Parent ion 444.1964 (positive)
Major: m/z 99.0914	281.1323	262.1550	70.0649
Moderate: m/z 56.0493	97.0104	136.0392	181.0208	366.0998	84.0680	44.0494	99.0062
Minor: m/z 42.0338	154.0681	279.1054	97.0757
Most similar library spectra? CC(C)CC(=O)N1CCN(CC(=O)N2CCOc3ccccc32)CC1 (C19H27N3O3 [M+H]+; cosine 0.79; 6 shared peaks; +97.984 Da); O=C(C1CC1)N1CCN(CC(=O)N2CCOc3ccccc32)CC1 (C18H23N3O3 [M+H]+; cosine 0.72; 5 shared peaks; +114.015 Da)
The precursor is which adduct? [M+H]+
Candidate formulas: C14H29F4N3O8 (+0.1 ppm), C21H23F2N7O2 (+2.2 ppm), C15H25F4N7O4 (-2.9 ppm); 75 CHNOPSFCl formulas within 5 ppm
Which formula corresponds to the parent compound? C21H23F2N7O2
Give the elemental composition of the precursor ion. C21H24F2N7O2+
Molecular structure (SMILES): CCOc1ccccc1NC(=O)N1CCN(Cc2nnnn2-c2ccc(F)c(F)c2)CC1
Which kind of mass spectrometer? Orbitrap ID-X, MSn scans merged into one pseudo-MS2
Energy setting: merged NCE 15/20/40/60
